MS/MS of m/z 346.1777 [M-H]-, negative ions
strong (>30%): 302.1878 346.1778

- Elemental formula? C18H25N3O4
- Which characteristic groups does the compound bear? carboxylic acid; amide; tertiary amine; pyridine; morpholine
- Output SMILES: CC(NC(=O)c1ccc(C(=O)O)cn1)C1(N2CCOCC2)CCCC1
- Instrument: Bruker timsTOF Pro 2
- CE: 20 eV
- CCS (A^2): 196.4
